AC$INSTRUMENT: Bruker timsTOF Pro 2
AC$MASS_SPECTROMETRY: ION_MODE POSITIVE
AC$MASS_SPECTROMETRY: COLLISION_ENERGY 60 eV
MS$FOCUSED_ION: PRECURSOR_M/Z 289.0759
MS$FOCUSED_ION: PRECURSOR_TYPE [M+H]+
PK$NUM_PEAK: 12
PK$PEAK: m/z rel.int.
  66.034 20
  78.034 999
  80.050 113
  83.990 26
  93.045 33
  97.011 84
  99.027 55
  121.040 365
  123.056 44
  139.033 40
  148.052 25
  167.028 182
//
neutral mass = 288.0681
fragments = 167.028 C7H7N2OS+; 139.033 C6H7N2S+; 123.056 C6H7N2O+; 121.040 C6H5N2O+; 93.045 C5H5N2+; 80.050 C5H6N+; 78.034 C5H4N+
formula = C13H12N4O2S
smiles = NC(=O)c1ccc(C(=O)Nc2nc3c(s2)CCC3)nc1
